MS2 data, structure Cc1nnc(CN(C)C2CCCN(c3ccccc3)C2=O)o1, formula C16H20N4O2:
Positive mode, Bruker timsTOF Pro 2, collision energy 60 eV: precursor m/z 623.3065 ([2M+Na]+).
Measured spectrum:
• 84.0813 → 5
• 144.0809 → 5
• 146.0969 → 8
• 189.1402 → 11
• 217.1338 → 28
• 323.1484 → 100
CCS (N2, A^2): 238.3
